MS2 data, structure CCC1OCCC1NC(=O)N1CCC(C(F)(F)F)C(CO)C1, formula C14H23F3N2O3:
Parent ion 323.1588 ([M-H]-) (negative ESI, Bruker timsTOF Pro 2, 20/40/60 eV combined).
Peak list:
BIG PEAKS, >30%: 303.1530 [C14H21F2N2O3-]
MID-SIZE PEAKS, 5-30%: 92.0509 [C6H6N-] / 112.0569 / 122.0610 [C7H8NO-] / 124.0565 / 142.0671 [C7H9FNO-] / 273.1419 [C13H19F2N2O2-] / 323.1592 [C14H22F3N2O3-]
Ion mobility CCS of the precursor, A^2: 169.0
